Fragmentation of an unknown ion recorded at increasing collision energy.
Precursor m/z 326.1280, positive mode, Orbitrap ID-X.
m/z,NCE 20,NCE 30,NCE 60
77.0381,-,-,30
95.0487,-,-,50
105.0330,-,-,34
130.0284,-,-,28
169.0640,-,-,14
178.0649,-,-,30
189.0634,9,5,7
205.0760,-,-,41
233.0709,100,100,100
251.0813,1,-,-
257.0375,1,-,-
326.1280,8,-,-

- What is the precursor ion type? [M+H]+
- Fragment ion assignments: 233.0709 C15H9N2O+, 205.0760 C14H9N2+, 178.0649 C13H8N+, 130.0284 C8H4NO+, 105.0330 C7H5O+, 77.0381 C6H5+
- Chemical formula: C21H15N3O
- Candidate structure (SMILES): N#Cc1ccc(C=Nc2ccccc2C(=O)Nc2ccccc2)cc1
- Structure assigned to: 2-[(4-cyanobenzylidene)amino]-N-phenylbenzamide
